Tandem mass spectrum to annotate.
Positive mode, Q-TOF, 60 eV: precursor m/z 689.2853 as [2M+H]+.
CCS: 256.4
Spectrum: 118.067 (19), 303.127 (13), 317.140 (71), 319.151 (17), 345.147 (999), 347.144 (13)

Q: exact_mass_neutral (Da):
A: 344.1386
Q: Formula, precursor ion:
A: C38H33N12O2+
Q: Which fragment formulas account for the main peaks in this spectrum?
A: 345.147 C19H17N6O+
Q: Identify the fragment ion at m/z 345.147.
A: C19H17N6O+
Q: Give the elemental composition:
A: C19H16N6O
Q: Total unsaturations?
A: 15
Q: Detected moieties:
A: amide, benzene ring, imidazole
Q: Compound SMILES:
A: c1c(NC(=O)c2cccc(-c3ncn[nH]3)c2)cccc1-c1nccn1C
